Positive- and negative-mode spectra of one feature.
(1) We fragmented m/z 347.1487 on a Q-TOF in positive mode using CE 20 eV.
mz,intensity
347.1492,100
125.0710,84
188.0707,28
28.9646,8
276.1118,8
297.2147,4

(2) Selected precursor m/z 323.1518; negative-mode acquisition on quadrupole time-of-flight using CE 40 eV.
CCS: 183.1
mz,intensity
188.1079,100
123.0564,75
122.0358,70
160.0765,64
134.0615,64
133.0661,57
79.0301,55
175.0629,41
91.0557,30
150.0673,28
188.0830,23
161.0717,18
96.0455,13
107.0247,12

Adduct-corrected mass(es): 324.1595 from 347.1487 as [M+Na]+; 324.1591 from 323.1518 as [M-H]-.
Anyone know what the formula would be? C18H20N4O2
Assign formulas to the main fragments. from the [M+Na]+ precursor, 125.0710 C6H9N2O+
Output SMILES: Cc1ccccc1C(=O)NC1CCN(C(=O)c2cncnc2)CC1
